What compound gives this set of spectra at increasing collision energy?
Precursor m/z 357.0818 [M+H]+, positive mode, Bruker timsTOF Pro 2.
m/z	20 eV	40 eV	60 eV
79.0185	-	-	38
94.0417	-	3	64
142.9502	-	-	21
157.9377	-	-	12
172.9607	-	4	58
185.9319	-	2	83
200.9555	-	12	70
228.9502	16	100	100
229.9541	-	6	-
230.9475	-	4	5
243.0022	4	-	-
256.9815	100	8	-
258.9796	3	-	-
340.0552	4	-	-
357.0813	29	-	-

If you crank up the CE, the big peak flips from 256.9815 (C10H10BrO3+) to 228.9502 (C8H6BrO3+).
Give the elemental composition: C15H21BrN2O3
Please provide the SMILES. CCOc1c(Br)cc(C(=O)N2CCC(N)CC2)cc1OC
